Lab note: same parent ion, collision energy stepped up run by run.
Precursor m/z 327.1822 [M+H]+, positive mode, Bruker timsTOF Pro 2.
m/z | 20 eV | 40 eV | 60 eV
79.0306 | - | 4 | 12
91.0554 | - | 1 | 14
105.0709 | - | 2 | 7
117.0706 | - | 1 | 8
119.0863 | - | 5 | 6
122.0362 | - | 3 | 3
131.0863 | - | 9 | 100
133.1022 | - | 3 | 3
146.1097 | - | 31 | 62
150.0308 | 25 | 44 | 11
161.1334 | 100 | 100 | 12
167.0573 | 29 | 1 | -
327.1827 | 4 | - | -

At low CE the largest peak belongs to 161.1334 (C12H17+); by high CE, 131.0863 (C10H11+) is largest.
Anyone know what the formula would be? C18H22N4O2. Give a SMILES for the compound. O=C(NC(C)c1ccc(C(C)(C)C)cc1)c1nccnc1C(N)=O. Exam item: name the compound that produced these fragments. N2-[1-(4-tert-butylphenyl)ethyl]pyrazine-2,3-dicarboxamide.
